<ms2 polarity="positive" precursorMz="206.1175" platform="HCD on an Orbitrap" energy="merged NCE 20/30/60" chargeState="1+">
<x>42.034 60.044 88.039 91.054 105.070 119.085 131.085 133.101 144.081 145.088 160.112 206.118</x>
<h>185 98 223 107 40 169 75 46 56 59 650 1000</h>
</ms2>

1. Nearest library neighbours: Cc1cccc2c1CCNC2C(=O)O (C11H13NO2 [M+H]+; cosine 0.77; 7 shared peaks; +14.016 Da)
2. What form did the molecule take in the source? [M+H]+
3. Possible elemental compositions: C12H15NO2 (-0.3 ppm), C5H15N7S (-3.6 ppm), C7H16ClN5 (+3.9 ppm)
4. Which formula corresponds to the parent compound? C12H15NO2
5. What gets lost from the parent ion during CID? CH2O2 (formic acid (or H2O + CO)) to 160.112; C2H5NO2 (glycine) to 131.085
6. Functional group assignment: carboxylic acid; tertiary amine; benzene ring
7. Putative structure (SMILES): Cc1cccc2c1CCN(CC(=O)O)C2
